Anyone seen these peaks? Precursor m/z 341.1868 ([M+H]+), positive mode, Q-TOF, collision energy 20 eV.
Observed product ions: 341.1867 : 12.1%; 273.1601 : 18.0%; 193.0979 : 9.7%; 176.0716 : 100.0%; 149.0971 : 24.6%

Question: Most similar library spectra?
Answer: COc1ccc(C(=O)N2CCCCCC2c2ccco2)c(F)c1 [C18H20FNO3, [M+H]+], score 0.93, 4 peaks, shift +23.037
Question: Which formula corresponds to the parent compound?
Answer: C20H24N2O3
Question: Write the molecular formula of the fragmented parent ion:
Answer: C20H25N2O3+
Question: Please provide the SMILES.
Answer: CC(=O)NCc1ccc(C(=O)N2CCC(C)CC2c2ccco2)cc1
Question: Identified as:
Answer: N-({4-[2-(furan-2-yl)-4-methylpiperidine-1-carbonyl]phenyl}methyl)acetamide
